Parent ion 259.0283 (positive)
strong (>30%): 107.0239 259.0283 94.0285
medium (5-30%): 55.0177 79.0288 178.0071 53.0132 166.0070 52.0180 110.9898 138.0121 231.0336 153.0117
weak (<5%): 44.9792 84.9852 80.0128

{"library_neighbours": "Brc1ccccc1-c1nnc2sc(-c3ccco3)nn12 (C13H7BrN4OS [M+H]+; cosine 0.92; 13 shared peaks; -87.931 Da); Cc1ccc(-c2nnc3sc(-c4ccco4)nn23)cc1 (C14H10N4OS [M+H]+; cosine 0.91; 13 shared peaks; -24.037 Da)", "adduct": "[M+H]+", "formula": "C11H6N4O2S", "smiles": "c1coc(-c2nn3c(-c4ccco4)nnc3s2)c1", "instrument": "Orbitrap ID-X", "collision_energy": "stepped or merged NCE 20/30/60"}
